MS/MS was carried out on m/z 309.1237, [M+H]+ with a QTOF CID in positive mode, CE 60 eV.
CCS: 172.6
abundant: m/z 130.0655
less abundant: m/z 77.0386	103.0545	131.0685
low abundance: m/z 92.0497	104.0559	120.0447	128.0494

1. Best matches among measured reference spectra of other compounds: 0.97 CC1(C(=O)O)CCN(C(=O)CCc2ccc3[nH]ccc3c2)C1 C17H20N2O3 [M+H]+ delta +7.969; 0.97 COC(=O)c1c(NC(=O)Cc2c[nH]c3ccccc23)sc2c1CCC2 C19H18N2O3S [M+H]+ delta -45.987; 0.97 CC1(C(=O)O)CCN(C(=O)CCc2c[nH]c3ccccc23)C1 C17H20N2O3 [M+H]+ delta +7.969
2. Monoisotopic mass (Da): 308.1161
3. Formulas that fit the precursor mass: C18H16N2O3 (+1.1 ppm), C15H17FN2O4 (-2.6 ppm), C13H16F4N2O2 (+5.3 ppm), C9H21N6O2PS (-6.5 ppm), C13H22FO5P (-8.0 ppm); 44 CHNOPSFCl formulas within 10 ppm
4. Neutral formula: C18H16N2O3
5. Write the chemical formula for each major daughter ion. 130.0655 C9H8N+; 128.0494 C9H6N+; 120.0447 C7H6NO+; 92.0497 C6H6N+; 77.0386 C6H5+
6. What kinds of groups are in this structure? ester, amide, methoxy, benzene ring, indole
7. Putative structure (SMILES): c1ccc2[nH]cc(CC(=O)Nc3ccccc3C(=O)OC)c2c1
